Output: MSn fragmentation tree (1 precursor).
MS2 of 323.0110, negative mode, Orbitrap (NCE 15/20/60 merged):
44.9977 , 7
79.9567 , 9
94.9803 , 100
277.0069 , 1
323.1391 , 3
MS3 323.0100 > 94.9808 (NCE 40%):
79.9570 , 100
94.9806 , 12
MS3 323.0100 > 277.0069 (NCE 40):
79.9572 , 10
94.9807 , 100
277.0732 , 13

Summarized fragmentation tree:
C7H15O10S2- -(C6H12O7S)-> CH3O3S-
C7H15O10S2- -(CH2O2)-> C6H13O8S2-
{"adduct": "[M+HCOO]-", "formula": "C6H14O8S2", "smiles": "CS(=O)(=O)OCC(O)C(O)COS(C)(=O)=O", "name": "Treosulfan"}
